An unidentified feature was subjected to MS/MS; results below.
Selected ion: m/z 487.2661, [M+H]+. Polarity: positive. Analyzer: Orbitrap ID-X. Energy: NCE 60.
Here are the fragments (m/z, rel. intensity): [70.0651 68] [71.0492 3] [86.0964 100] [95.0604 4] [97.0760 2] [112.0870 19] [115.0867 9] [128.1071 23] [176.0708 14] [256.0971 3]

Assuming [M+H]+, what neutral mass results? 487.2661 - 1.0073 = 486.2588 Da.
Searched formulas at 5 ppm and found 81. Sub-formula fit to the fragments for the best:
C22H36F2N6O2S -0.1 ppm, 100%
C24H34N6O5 -0.5 ppm, 100%
C15H36FN10O5P -0.7 ppm, 100%
C19H35ClN10O3 +1.3 ppm, 99%
C18H35N10O4P +1.6 ppm, 99%
Rather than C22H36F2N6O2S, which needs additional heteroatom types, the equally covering C24H34N6O5 is selected (-0.5 ppm, RDBE 11).
Can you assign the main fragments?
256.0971 C15H14NO3+, loss of C9H21N5O2
176.0708 C10H10NO2+, loss of C14H25N5O3
128.1071 C7H14NO+, loss of C17H21N5O4
112.0870 C5H10N3+, loss of C19H25N3O5
95.0604 C5H7N2+, loss of C19H28N4O5
86.0964 C5H12N+, loss of C19H23N5O5; leucine/isoleucine immonium
70.0651 C4H8N+, loss of C20H27N5O5
Fragment-to-structure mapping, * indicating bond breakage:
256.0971 *CCCC(*)C(=O)Nc1ccc2c(C)cc(=O)oc2c1
176.0708 *Nc1ccc2c(C)cc(=O)oc2c1
128.1071 *C(CC(C)C)NC(C)=O
112.0870 *C(*)CCCN=C(N)N
Taken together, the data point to Ac-Leu-Arg-AMC (C24H34N6O5; CC(=O)NC(CC(C)C)C(=O)NC(CCCN=C(N)N)C(=O)Nc1ccc2c(C)cc(=O)oc2c1).
